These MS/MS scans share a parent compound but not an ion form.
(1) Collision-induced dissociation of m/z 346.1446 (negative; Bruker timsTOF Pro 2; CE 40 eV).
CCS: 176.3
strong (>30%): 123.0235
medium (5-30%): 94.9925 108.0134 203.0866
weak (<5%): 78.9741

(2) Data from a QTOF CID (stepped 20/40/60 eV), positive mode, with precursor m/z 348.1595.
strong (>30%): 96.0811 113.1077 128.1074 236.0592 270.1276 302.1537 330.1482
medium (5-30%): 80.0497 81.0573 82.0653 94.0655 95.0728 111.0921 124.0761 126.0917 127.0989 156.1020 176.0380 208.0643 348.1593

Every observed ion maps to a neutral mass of 347.1519 from 346.1446 as [M-H]-, 347.1522 from 348.1595 as [M+H]+.
FORMULA: C14H25N3O5S
FRAGMENTS: from the [M+H]+ precursor, 330.1482 C14H24N3O4S+; 270.1276 C12H20N3O2S+; 236.0592 C8H14NO5S+; 128.1074 C7H14NO+; 96.0811 C6H10N+
SMILES: CCN(CC(C)C#N)S(=O)(=O)N1CCC(COC)(C(=O)O)CC1
